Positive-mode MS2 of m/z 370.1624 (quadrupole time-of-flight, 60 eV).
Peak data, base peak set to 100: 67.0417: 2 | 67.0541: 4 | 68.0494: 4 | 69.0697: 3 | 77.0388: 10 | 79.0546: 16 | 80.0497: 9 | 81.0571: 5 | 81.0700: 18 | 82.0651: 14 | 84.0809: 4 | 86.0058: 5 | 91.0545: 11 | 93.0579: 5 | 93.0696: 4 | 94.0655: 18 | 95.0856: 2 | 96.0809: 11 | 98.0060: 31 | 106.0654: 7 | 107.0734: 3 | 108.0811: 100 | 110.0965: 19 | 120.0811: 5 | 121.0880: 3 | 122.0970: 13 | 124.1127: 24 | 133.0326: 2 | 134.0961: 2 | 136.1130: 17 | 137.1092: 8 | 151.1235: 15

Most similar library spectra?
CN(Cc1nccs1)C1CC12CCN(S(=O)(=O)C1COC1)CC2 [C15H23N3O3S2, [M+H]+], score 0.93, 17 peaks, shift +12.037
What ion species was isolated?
[M+H]+
Monoisotopic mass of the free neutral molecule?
369.1545
Possible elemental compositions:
C16H27Cl2F2N3 (+0.3 ppm), C17H27N3O2S2 (+1.8 ppm), C16H32ClNO2S2 (-3.2 ppm), C16H23N3O7 (+4.1 ppm), C18H28NO3PS (+6.4 ppm); 70 CHNOPSFCl formulas within 10 ppm
Which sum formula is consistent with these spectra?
C17H27N3O2S2
Peak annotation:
124.1127 C8H14N+, 110.0965 C7H12N+, 108.0811 C7H10N+, 98.0060 C4H4NS+, 94.0655 C6H8N+
Annotation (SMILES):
C=CCCCS(=O)(=O)N1CCC2(CC1)CC2N(C)Cc1nccs1
